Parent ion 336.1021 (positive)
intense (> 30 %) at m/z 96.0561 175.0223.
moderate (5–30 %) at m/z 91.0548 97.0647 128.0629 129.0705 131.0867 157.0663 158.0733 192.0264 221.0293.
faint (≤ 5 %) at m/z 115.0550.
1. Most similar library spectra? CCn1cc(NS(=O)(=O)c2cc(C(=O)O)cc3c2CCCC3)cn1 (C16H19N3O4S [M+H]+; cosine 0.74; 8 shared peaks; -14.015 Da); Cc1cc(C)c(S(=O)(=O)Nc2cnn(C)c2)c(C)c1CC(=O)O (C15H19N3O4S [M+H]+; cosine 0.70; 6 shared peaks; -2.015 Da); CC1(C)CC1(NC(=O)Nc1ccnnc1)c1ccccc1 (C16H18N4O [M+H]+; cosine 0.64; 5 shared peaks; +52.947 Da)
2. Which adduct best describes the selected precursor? [M+H]+
3. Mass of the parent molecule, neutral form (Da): 335.0940
4. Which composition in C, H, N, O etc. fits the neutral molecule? C15H17N3O4S
5. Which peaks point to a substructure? 91.0548 = benzyl/tropylium
6. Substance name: 4-[(1-methyl-1H-pyrazol-4-yl)sulfamoyl]-5,6,7,8-tetrahydronaphthalene-2-carboxylic acid
7. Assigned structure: n1(C)cc(NS(=O)(=O)c2cc(C(=O)O)cc3c2CCCC3)cn1
8. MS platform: Bruker timsTOF Pro 2
9. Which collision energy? 40 eV
10. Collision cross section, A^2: 179.5
